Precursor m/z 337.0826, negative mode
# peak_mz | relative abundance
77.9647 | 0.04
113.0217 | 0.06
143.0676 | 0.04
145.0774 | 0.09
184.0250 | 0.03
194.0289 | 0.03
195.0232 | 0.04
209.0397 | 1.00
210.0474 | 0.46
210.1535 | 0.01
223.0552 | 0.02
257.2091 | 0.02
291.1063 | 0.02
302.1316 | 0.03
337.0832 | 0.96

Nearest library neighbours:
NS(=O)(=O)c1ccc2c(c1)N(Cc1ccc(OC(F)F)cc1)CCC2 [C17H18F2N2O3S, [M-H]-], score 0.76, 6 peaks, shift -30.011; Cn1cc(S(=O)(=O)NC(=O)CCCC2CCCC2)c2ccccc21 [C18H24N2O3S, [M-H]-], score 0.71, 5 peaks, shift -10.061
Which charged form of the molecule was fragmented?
[M-H]-
What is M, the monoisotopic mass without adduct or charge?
338.0901
Which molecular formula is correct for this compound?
C16H16F2N2O2S
Which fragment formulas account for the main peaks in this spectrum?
210.0474 C9H10N2O2S-, 209.0397 C9H9N2O2S-, 195.0232 C8H7N2O2S-, 113.0217 C6H3F2-, 77.9647 NO2S-
Which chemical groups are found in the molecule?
aniline nitrogen, sulfonamide, benzene ring, aryl fluoride
Compound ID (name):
1-[(3,5-difluorophenyl)methyl]-1,2,3,4-tetrahydroquinoline-7-sulfonamide
Molecular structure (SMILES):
NS(=O)(=O)c1ccc2c(c1)N(Cc1cc(F)cc(F)c1)CCC2
Instrument:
Bruker timsTOF Pro 2
Which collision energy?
20/40/60 eV combined
Collision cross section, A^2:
187.2
